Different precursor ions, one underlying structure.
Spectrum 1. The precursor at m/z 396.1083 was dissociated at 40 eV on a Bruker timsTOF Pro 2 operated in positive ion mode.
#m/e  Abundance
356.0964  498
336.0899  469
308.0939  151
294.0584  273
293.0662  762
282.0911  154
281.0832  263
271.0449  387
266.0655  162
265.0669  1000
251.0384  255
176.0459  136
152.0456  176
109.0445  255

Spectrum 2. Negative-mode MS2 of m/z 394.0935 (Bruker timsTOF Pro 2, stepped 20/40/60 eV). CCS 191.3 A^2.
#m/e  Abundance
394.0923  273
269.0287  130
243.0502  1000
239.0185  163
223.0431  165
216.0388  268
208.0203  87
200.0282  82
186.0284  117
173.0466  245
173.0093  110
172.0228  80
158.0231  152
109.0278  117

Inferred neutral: 395.1010 from 396.1083 as [M+H]+; 395.1008 from 394.0935 as [M-H]-
Formula: C17H13F4N5O2
Fragments: from the [M+H]+ precursor, 356.0964 C17H12F2N5O2+, 336.0899 C17H11FN5O2+, 281.0832 C15H10FN4O+, 271.0449 C10H6F3N4O2+, 251.0384 C10H5F2N4O2+
Smiles: COc1ccc(-n2ncc(C(=O)Nc3cccc(F)c3C)c2C(F)(F)F)nn1
